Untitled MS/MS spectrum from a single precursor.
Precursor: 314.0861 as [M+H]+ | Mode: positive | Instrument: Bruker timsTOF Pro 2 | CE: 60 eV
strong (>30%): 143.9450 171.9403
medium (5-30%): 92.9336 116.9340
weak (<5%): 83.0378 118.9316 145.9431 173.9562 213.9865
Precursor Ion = C13H21BrN3O+
Formula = C13H20BrN3O
Smiles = C1CNCC(C)N1C(=O)c1cc(Br)cn1C(C)C
